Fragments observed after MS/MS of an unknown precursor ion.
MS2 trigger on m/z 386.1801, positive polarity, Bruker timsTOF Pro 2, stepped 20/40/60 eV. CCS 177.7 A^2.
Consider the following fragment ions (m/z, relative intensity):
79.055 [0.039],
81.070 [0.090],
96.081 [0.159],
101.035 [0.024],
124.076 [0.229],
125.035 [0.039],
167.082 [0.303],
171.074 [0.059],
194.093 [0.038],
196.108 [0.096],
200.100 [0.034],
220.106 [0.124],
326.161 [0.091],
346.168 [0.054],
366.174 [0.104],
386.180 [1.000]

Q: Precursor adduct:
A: [M+H]+
Q: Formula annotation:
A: C17H22F3N5O2
Q: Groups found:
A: imide, secondary amine, urea, imidazole, trifluoromethyl
Q: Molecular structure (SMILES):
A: O=C1NC(=O)C2(CCC(NCC3CCc4nc(C(F)(F)F)cn4C3)CC2)N1
